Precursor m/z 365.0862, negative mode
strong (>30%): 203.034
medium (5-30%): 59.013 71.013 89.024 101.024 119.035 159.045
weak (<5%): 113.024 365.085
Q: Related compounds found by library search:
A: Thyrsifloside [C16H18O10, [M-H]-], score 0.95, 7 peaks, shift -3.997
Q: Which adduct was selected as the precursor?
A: [M-H]-
Q: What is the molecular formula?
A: C17H18O9
Q: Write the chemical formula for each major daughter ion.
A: 203.034 C11H7O4-; 159.045 C10H7O2-; 59.013 C2H3O2-
Q: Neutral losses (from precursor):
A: C6H10O5 (an anhydrohexose) to 203.034
Q: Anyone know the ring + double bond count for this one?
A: 9
Q: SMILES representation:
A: O=C(O)C=Cc1ccc2occc2c1OC1OC(CO)C(O)C(O)C1O
Q: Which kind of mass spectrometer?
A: Orbitrap ID-X
Q: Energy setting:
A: NCE 20
